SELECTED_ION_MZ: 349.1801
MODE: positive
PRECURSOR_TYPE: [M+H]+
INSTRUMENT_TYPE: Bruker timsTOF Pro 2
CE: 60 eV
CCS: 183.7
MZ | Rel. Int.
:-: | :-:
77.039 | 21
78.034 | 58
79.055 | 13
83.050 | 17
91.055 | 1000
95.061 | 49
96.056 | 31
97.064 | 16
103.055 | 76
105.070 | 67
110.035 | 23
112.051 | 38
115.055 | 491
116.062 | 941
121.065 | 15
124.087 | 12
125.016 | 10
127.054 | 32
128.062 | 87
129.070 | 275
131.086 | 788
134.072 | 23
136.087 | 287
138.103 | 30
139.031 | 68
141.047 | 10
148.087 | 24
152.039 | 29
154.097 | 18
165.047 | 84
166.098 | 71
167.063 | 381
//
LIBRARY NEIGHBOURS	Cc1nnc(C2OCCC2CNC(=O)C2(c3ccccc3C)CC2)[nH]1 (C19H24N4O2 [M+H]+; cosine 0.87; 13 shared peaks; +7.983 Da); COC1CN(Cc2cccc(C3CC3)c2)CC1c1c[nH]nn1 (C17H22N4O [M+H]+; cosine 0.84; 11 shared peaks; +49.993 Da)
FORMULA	C18H25ClN4O
PRECURSOR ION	C18H26ClN4O+
SMILES	Cc1nnc(C2OCCC2CNC(C)c2cc(C)c(C)cc2Cl)[nH]1
